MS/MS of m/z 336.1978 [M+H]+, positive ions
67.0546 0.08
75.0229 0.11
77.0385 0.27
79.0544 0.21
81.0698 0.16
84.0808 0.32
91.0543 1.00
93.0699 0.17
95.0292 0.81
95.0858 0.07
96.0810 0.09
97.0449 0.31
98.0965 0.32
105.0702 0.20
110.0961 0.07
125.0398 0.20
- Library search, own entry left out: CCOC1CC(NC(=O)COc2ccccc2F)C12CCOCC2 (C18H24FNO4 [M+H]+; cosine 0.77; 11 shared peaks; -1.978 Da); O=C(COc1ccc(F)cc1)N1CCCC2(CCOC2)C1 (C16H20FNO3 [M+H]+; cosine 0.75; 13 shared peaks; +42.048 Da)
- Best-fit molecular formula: C19H26FNO3
- Assigned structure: c1ccc(OCC(=O)N2CCCCC(C3CCOCC3)C2)cc1F
- Instrument: Bruker timsTOF Pro 2
- CE: 60 eV
- CCS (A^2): 184.9
